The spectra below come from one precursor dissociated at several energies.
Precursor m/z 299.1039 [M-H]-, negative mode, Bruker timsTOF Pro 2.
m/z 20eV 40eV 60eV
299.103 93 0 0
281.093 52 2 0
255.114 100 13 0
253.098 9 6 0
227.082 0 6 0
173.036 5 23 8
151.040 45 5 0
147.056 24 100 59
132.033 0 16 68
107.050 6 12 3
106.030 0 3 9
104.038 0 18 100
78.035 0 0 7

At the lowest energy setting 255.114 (C15H15N2O2-) is the base peak; at the highest, 104.038 (C6H4N2-) is.
Question: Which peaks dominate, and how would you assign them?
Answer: 281.093 C16H13N2O3-; 255.114 C15H15N2O2-; 173.036 C9H5N2O2-; 151.040 C8H7O3-; 147.056 C8H7N2O-; 132.033 C7H4N2O-; 107.050 C7H7O-; 104.038 C6H4N2-
Question: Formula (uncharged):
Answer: C16H16N2O4
Question: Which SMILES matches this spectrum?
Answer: Cc1nc2cc(NC(=O)C3CC=CCC3C(=O)O)ccc2o1
